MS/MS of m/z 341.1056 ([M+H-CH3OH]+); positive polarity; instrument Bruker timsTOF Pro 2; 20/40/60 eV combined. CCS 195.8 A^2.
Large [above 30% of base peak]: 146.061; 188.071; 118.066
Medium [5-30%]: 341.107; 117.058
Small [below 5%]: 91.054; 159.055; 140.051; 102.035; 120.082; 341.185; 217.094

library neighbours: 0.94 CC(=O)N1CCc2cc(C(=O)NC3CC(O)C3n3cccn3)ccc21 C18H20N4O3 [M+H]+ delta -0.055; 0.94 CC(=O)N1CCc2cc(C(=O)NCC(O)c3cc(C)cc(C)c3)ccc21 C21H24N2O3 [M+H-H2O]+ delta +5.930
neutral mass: 372.1241
candidate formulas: C20H21ClN2O3 (+1.3 ppm), C8H21ClF4N8S (+2.9 ppm), C15H30Cl2N2S2 (+4.8 ppm), C12H22F2N4O5S (-9.0 ppm), C16H16F4N4O2 (+9.7 ppm); 113 CHNOPSFCl formulas within 10 ppm
formula: C20H21ClN2O3
smiles: COC(CNC(=O)c1ccc2c(c1)CCN2C(C)=O)c1ccc(Cl)cc1
